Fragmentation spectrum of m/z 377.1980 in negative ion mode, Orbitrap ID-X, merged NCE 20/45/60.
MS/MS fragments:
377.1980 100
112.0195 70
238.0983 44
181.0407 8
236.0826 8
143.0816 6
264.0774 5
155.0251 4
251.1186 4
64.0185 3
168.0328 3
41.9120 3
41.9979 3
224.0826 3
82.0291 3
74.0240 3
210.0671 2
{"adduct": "[M-H]-", "formula": "C19H27FN4O3", "smiles": "CC1CCC(NC(=O)CN2CCN(C(=O)c3cc(F)c[nH]c3=O)CC2)CC1"}
